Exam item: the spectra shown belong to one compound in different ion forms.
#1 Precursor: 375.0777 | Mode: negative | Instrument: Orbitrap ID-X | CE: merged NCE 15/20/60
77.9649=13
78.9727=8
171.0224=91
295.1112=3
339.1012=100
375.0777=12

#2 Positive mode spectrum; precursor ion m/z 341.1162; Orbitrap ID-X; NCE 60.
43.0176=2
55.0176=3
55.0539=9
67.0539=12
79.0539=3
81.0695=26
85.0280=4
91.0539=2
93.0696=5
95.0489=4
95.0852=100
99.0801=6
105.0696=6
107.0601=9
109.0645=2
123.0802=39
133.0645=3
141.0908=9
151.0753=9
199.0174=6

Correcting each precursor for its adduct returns 340.1083 from 375.0777 as [M+Cl]-; 340.1089 from 341.1162 as [M+H]+.
1. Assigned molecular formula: C15H20N2O5S
2. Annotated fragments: from the [M+Cl]- precursor, 339.1012 C15H19N2O5S-; 295.1112 C14H19N2O3S-; 78.9727 HNO2S-; 77.9649 NO2S-
3. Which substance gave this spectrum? 3-(5,5-dimethyl-2-oxooxolan-3-yl)-N-(4-sulfamoylphenyl)propanamide
4. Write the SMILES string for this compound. CC1(C)CC(CCC(=O)Nc2ccc(S(N)(=O)=O)cc2)C(=O)O1
